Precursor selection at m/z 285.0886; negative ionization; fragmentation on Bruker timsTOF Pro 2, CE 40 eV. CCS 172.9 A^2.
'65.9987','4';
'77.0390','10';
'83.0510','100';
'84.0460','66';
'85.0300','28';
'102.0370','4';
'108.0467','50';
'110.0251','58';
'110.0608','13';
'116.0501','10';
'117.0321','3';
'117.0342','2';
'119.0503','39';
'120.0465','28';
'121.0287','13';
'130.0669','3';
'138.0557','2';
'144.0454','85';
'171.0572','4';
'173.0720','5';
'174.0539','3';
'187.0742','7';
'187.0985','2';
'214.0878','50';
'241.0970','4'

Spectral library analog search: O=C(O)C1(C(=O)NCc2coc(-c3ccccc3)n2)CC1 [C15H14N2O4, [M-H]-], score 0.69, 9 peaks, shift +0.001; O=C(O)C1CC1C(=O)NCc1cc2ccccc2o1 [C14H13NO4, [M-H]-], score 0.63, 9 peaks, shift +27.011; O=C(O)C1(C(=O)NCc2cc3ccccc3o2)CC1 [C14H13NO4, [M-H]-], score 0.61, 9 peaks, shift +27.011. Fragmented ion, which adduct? [M-H]-. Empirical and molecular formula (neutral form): C15H14N2O4. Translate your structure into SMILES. c1(CNC(=O)C2CC2C(=O)O)coc(-c2ccccc2)n1.
